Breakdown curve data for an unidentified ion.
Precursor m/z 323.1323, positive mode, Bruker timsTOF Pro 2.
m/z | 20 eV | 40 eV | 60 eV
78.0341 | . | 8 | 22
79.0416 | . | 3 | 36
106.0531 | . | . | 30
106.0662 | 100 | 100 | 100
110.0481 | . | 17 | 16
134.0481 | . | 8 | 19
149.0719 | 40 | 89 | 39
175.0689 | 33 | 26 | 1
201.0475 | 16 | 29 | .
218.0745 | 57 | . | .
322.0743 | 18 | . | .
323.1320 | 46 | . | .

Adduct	[M+H]+
Fragments	218.0745 C8H10F2N3O2+, 201.0475 C8H7F2N2O2+, 175.0689 C7H9F2N2O+, 106.0531 C6H6N2+, 78.0341 C5H4N+
Formula	C15H16F2N4O2
Smiles	CC(NC(=O)Nc1cccc(OCC(F)F)n1)c1cccnc1
Name	3-[6-(2,2-difluoroethoxy)pyridin-2-yl]-1-[1-(pyridin-3-yl)ethyl]urea
